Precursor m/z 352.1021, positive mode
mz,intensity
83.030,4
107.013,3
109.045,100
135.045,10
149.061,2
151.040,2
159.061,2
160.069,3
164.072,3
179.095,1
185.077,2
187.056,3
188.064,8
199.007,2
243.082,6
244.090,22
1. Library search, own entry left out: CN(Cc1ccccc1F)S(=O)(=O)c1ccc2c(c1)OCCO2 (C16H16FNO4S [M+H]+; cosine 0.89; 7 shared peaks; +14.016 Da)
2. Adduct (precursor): [M+H]+
3. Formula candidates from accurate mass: C10H18N5O7P (+1.3 ppm), C17H18FNO4S (+2.2 ppm), C10H21ClF2N3O4P (+6.3 ppm); 95 CHNOPSFCl formulas within 10 ppm
4. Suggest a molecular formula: C17H18FNO4S
5. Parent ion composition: C17H19FNO4S+
6. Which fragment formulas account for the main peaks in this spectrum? 109.045 C7H6F+
7. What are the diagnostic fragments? 109.045 = fluorobenzyl
8. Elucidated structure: CCN(Cc1cccc(F)c1)S(=O)(=O)c1ccc2c(c1)OCCO2
9. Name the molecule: N-ethyl-N-[(3-fluorophenyl)methyl]-2,3-dihydro-1,4-benzodioxine-6-sulfonamide
10. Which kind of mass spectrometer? Bruker timsTOF Pro 2
11. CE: 40 eV
12. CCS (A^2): 173.8
